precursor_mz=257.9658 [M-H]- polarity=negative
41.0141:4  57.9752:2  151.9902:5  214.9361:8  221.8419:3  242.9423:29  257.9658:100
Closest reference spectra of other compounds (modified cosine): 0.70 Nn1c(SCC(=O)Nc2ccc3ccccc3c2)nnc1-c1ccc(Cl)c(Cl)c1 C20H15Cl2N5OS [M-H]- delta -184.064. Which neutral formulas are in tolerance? C9H7Cl2N3S (-2.7 ppm), C6H10ClNO4S2 (-3.5 ppm), C6HF4NO6 (-3.6 ppm); 13 CHNOPSFCl formulas within 5 ppm. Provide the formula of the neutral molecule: C9H7Cl2N3S. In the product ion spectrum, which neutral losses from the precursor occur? CH3 (a methyl radical) to 242.9423. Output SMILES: CSc1n[nH]c(-c2ccc(Cl)cc2Cl)n1. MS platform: Orbitrap ID-X. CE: merged NCE 20/30/45/60.
